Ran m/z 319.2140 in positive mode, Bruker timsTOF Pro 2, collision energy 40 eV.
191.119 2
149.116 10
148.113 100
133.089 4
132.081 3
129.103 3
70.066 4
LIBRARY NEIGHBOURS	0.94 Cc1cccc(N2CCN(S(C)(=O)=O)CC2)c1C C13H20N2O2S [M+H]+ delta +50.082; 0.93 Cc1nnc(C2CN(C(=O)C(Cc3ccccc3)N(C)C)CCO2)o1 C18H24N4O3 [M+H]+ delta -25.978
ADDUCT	[M+H]+
NEUTRAL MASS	318.2056
FORMULA	C17H26N4O2
FRAGMENTS	148.113 C10H14N+; 133.089 C9H11N+; 129.103 C6H13N2O+; 70.066 C4H8N+
SMILES	C(NC(=O)N1CCCC1C(=O)NC)c1ccc(C)cc1N(C)C
